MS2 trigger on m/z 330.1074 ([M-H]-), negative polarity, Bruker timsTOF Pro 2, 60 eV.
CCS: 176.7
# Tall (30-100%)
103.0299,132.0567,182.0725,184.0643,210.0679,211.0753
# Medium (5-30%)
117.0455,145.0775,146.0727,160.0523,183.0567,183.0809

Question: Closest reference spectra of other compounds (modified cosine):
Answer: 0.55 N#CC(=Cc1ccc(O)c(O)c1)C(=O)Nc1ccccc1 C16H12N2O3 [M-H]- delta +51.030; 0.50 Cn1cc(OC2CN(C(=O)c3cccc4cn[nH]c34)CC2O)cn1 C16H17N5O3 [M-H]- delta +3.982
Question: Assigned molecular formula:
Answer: C14H16F3N3O3
Question: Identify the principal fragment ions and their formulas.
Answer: 184.0643 C11H8N2O-; 132.0567 C7H6N3-; 103.0299 C6H3N2-
Question: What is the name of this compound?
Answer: (3S,4S)-1-[6-(dimethylamino)pyridine-3-carbonyl]-4-(trifluoromethyl)pyrrolidine-3-carboxylic acid
Question: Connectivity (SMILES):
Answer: CN(C)c1ccc(C(=O)N2CC(C(=O)O)C(C(F)(F)F)C2)cn1
